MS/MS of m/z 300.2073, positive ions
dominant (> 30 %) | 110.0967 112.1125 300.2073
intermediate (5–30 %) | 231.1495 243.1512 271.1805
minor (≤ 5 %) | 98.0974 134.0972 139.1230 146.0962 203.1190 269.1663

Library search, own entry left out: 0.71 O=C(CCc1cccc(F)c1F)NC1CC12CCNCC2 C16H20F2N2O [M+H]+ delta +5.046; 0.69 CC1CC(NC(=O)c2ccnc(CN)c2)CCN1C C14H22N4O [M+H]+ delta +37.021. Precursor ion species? [M+H]+. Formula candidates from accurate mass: C10H27ClFN7 (-0.1 ppm), C18H25N3O (+0.9 ppm), C8H23F2N9O (+2.2 ppm), C16H30NO2P (-4.7 ppm), C8H26FN9S (-5.2 ppm); 10 CHNOPSFCl formulas within 10 ppm. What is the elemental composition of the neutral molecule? C18H25N3O. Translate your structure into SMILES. CC1Cc2ccccc2N1C(=O)CNC1(C2CCNC2)CC1. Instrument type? Bruker timsTOF Pro 2. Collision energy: 20 eV. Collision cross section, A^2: 177.7.
